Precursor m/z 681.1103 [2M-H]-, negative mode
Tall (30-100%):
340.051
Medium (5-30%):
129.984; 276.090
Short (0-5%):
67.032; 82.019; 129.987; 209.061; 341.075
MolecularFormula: C15H11N5O3S
Ring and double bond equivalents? 13
Compound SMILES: O=S(=O)(Nc1ccc2nc(-c3ccccn3)oc2c1)c1c[nH]cn1
MS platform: Bruker timsTOF Pro 2
Collision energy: 20/40/60 eV combined
CCS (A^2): 259.3
